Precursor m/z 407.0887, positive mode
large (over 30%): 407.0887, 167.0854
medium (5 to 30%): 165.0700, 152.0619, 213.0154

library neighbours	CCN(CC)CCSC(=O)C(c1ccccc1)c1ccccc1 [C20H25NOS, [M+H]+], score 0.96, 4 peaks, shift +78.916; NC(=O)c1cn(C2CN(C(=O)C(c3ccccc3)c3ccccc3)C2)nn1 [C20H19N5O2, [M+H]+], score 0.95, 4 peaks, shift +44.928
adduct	[M+Na]+
neutral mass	384.0998
formula	C24H16O5
precursor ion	C24H16NaO5+
fragments	213.0154 C10H6NaO4+, 167.0854 C13H11+, 165.0700 C13H9+
groups	ester, ketone, benzene ring
smiles	O=C(OC(C(=O)c1ccccc1)c1ccccc1)c1cc2ccccc2oc1=O
instrument	Orbitrap ID-X
collision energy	NCE 20/45/60 merged
